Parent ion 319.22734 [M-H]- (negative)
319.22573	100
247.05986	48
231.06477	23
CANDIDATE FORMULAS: C15H33ClN4O (+1.0 ppm), C14H33N4O2P (+1.6 ppm), C20H32O3 (-1.7 ppm), C13H29FN6O2 (+3.2 ppm), C13H32N6OS (-3.8 ppm); 6 CHNOPSFCl formulas within 5 ppm
FORMULA: C20H32O3
RDBE: 5
INSTRUMENT: Orbitrap ID-X
COLLISION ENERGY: NCE 20/30/60 merged
